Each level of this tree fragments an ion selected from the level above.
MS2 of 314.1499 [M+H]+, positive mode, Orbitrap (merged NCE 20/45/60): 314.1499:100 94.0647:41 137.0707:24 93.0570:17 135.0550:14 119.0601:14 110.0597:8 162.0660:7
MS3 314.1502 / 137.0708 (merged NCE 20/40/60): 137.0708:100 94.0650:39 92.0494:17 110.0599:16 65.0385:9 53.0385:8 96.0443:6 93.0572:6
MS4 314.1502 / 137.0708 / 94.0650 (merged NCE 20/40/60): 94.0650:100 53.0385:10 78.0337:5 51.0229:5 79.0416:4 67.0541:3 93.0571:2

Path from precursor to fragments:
C17H20N3O3+, minus C10H11NO2 gives C7H9N2O+, minus CHNO gives C6H8N+
{"formula": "C17H19N3O3", "smiles": "c1(OCC)ccc(C=NNC(=O)c2ccc(C)nc2)cc1OC"}
